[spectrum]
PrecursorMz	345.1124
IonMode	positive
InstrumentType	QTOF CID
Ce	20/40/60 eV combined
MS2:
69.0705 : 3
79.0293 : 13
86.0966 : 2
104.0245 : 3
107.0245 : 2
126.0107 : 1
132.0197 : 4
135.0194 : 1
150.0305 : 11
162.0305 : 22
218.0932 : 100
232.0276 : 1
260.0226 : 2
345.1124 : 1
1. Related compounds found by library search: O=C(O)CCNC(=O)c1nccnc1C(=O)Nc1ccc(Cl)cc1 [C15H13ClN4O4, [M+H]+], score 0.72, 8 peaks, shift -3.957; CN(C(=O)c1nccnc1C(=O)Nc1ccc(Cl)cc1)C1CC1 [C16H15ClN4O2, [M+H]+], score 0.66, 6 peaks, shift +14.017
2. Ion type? [M+H]+
3. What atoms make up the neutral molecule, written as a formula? C17H17ClN4O2
4. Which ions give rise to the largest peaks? 218.0932 C11H12N3O2+, 162.0305 C7H4N3O2+, 150.0305 C6H4N3O2+, 132.0197 C6H2N3O+, 79.0293 C4H3N2+
5. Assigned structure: CC1CCN(C(=O)c2nccnc2C(=O)Nc2ccc(Cl)cc2)C1
